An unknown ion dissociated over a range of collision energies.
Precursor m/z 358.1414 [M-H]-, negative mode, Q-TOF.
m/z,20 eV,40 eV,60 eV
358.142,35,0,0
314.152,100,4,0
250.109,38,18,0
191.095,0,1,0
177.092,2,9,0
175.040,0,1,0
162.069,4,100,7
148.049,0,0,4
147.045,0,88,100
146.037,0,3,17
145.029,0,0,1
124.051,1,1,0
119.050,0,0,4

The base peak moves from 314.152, C17H20N3O3-, at the lowest energy to 147.045, C9H7O2-, at the highest.
Fragments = 314.152 C17H20N3O3-; 250.109 C13H16NO4-; 162.069 C8H8N3O-; 147.045 C9H7O2-; 146.037 C7H4N3O-
Formula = C18H21N3O5
Smiles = COc1cc2c(cc1OC)C(CC(=O)O)N(C(=O)Cn1cccn1)CC2
